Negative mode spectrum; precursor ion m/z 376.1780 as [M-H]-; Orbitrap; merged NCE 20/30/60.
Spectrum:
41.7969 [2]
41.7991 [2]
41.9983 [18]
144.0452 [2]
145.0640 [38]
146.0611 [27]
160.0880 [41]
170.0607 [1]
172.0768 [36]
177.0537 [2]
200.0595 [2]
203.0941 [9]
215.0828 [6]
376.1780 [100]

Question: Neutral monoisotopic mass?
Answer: 377.1852
Question: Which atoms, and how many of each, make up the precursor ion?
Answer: C21H22N5O2-
Question: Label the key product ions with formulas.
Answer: 172.0768 C11H10NO-, 160.0880 C9H10N3-, 146.0611 C9H8NO-, 145.0640 C8H7N3-, 41.9983 CNO-
Question: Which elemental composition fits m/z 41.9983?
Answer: CNO-
Question: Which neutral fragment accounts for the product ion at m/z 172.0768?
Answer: C10H12N4O
Question: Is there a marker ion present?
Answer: 41.9983 = cyanate
Question: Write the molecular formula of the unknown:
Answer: C21H23N5O2
Question: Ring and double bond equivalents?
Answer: 13
Question: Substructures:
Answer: amide; lactam; benzene ring; pyridine; pyrazole
Question: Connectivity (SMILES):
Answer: Cc1nc2c(cc1C(=O)NC(C)c1ccc3c(c1)CCC(=O)N3)c(C)nn2C
